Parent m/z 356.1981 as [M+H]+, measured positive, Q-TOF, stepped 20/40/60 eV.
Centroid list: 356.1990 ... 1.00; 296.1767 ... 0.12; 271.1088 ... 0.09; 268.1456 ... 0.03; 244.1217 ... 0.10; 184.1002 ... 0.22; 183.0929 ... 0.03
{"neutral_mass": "355.1896", "precursor_ion": "C20H26N3O3+", "fragments": "296.1767 C18H22N3O+; 271.1088 C15H15N2O3+; 244.1217 C14H16N2O2+; 184.1002 C12H12N2+; 183.0929 C12H11N2+", "neutral_losses": "C2H4O2 (acetic acid) to 296.1767", "formula": "C20H25N3O3", "rdbe": "10", "groups": "carboxylic acid; amide; benzene ring; pyrazole", "smiles": "CCN(C(=O)c1ccc(-n2nc(C)c(CCC(=O)O)c2C)cc1)C1CC1"}
